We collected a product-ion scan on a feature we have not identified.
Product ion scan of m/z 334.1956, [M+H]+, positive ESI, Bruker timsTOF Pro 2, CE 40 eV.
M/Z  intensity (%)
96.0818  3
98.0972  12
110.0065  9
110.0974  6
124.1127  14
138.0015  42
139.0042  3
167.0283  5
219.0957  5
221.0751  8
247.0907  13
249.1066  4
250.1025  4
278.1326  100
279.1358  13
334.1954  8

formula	C18H27N3OS
smiles	CN1C2CCC1CN(C(=O)c1ccnc(SC(C)(C)C)c1)CC2
